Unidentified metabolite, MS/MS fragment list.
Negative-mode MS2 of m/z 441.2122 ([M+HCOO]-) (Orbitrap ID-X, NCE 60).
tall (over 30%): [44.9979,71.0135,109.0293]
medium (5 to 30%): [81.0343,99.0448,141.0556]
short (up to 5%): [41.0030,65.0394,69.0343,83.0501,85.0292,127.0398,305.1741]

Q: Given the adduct [M+HCOO]-, what is the neutral mass? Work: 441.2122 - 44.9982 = 396.2140 Da.
Candidate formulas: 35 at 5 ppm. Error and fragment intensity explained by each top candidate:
C18H24N10O +1.4 ppm, 100%
C20H35F3S2 +1.9 ppm, 100%
C21H32O7 -2.0 ppm, 100%
Equal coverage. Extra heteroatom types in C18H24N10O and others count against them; C21H32O7 stands (-2.0 ppm, RDBE 6).
Fragment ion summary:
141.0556 C7H9O3-, loss of C15H24O6
109.0293 C6H5O2-, loss of C16H28O7
99.0448 C5H7O2-, loss of C17H26O7
81.0343 C5H5O-, loss of C17H28O8
71.0135 C3H3O2-, loss of C19H30O7
65.0394 C5H5-, loss of C17H28O9
44.9979 CHO2-, loss of C21H32O7
All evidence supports C21H32O7 with the connectivity COC1OC(O)C2(CCC3(O2)C(C)CC2OC(=O)C4(C)CCCC3(C)C24)C1O.
Caveat: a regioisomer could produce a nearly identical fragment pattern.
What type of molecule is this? Organooxygen compounds / Carbohydrates and carbohydrate conjugates
